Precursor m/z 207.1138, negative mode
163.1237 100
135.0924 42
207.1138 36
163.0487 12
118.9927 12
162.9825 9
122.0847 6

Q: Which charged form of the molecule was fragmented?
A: [M-H]-
Q: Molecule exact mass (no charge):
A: 208.1212
Q: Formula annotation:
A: C11H16N2O2
Q: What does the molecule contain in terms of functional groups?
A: carboxylic acid; imidazole
Q: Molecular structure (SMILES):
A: CC(C)c1nc2c([nH]1)CC(C(=O)O)CC2
Q: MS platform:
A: Orbitrap ID-X
Q: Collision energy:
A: NCE 30%
